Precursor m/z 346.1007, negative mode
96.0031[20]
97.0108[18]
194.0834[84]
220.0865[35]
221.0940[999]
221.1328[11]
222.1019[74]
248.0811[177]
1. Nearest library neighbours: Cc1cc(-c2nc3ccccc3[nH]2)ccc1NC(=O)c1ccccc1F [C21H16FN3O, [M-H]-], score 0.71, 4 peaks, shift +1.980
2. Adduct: [M-H]-
3. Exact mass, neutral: 347.1092
4. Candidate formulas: C15H17F4N3S (+0.1 ppm), C14H22ClN3O3S (+2.7 ppm), C11H21Cl2F2N5O (-3.3 ppm), C20H17N3OS (-3.6 ppm), C14H16F3N3O4 (-3.8 ppm); 42 CHNOPSFCl formulas within 5 ppm
5. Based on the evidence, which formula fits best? C20H17N3OS
6. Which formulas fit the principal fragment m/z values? 248.0811 C15H10N3O-, 222.1019 C14H12N3-, 221.0940 C14H11N3-, 220.0865 C14H10N3-, 194.0834 C13H10N2-
7. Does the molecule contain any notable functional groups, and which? amide; benzene ring; thiophene; imidazole
8. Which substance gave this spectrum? N-[4-(5-methyl-1H-benzimidazol-2-yl)phenyl]-2-(2-thienyl)acetamide
9. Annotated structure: Cc1ccc2nc(-c3ccc(NC(=O)Cc4cccs4)cc3)[nH]c2c1
10. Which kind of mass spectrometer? Orbitrap ID-X
11. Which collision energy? NCE 60%
